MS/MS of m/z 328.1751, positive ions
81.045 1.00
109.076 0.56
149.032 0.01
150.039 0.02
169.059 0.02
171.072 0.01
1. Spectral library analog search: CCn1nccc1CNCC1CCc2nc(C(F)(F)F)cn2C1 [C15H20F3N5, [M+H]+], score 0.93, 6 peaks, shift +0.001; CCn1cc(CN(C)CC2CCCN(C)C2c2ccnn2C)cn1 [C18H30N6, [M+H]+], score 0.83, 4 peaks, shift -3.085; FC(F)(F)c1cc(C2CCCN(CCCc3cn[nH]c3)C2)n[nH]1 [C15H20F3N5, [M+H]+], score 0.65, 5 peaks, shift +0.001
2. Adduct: [M+H]+
3. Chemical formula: C15H20F3N5
4. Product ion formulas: 109.076 C6H9N2+, 81.045 C4H5N2+
5. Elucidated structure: C(C)n1cc(CNCC2CCc3nc(C(F)(F)F)cn3C2)cn1
6. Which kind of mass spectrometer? Bruker timsTOF Pro 2
7. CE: 60 eV
8. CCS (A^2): 168.8
